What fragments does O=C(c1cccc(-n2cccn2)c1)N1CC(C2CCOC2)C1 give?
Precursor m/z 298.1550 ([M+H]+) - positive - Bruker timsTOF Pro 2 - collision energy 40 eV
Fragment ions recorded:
171.0560: 1.00 "C10H7N2O+" / 143.0607: 0.98 "C9H7N2+" / 116.0496: 0.21 "C8H6N+" / 157.0763: 0.07 / 142.0532: 0.07 "C9H6N2+" / 200.0821: 0.03 "C11H10N3O+" / 155.0602: 0.03 "C10H7N2+" / 170.0721: 0.03 "C10H8N3+" / 130.0662: 0.02 "C9H8N+"
